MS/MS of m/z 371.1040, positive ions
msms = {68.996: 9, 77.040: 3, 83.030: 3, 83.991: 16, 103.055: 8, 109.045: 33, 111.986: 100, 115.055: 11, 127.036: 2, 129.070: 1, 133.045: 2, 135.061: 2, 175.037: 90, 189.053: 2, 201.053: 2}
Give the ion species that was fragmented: [M+H]+. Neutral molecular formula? C17H17F3N2O2S. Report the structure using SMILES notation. CC1(Cc2ccc(OC(F)(F)F)cc2)CCCN1C(=O)c1cscn1. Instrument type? Bruker timsTOF Pro 2. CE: 60 eV. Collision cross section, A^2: 175.4.
